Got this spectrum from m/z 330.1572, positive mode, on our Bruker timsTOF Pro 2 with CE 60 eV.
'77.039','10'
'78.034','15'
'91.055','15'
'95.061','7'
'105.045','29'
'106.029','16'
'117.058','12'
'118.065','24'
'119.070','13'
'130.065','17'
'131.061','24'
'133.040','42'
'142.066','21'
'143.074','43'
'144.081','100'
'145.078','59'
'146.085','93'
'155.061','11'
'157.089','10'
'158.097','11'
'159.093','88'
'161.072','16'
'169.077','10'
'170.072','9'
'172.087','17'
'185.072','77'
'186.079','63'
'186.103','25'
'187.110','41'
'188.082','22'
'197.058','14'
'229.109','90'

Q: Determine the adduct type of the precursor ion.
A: [M+H]+
Q: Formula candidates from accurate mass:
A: C13H28FNO3S2 (+1.4 ppm), C13H26ClF2N3S (-1.5 ppm), C16H19N5O3 (+3.4 ppm), C11H20ClN9O (+6.0 ppm), C14H29Cl2NO3 (-7.7 ppm); 39 CHNOPSFCl formulas within 10 ppm
Q: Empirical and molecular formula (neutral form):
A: C16H19N5O3
Q: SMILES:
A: Cc1cc(C)n(-c2ccc(CNC(=O)N3CC(C(=O)O)C3)cn2)n1
Q: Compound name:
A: 1-({[6-(3,5-dimethyl-1H-pyrazol-1-yl)pyridin-3-yl]methyl}carbamoyl)azetidine-3-carboxylic acid
